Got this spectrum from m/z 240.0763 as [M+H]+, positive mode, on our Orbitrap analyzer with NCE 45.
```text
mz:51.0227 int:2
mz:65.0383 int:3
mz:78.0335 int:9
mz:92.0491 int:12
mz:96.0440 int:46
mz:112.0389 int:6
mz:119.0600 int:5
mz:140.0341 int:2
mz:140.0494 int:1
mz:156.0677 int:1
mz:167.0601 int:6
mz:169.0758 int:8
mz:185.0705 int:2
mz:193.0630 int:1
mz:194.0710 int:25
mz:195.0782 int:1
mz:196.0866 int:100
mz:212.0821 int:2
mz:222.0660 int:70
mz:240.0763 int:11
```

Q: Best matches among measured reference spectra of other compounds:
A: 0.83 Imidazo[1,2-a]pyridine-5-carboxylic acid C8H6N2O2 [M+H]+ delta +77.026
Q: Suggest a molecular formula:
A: C13H9N3O2
Q: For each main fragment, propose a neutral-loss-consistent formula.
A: 222.0660 C13H8N3O+; 196.0866 C12H10N3+; 194.0710 C12H8N3+; 119.0600 C7H7N2+; 96.0440 C5H6NO+; 78.0335 C5H4N+
Q: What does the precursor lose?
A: H2O (water) to 222.0660; CO2 (carbon dioxide) to 196.0866; CH2O2 (formic acid (or H2O + CO)) to 194.0710
Q: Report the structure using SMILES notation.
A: O=C(O)c1cccnc1-n1cnc2ccccc21
